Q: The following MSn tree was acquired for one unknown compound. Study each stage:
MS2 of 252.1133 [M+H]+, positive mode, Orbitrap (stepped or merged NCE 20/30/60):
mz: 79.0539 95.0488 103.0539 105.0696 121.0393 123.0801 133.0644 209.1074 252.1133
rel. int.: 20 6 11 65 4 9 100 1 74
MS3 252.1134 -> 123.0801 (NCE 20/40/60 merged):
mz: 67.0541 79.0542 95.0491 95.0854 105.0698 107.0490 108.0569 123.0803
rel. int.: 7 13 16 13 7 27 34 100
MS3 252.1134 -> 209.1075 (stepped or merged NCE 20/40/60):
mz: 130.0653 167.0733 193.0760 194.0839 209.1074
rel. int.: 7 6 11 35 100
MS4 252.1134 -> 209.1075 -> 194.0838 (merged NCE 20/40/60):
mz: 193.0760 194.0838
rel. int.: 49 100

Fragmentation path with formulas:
C15H14N3O+ -(CHNO)-> C14H13N2+ -(CH3)-> C13H10N2+
FORMULA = C15H13N3O
SMILES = Cc1ccc(C)c(-c2nc(-c3ccccn3)no2)c1
